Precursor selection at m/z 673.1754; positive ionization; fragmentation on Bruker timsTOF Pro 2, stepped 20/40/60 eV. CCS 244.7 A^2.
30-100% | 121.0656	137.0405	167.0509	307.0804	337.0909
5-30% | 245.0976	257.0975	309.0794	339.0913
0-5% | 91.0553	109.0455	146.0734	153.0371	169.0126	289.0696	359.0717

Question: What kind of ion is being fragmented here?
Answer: [2M+H]+
Question: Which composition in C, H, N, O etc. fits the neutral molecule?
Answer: C17H17FO4S
Question: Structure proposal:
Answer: COc1cccc(CS(=O)Cc2cc(F)cc3c2OCOC3)c1
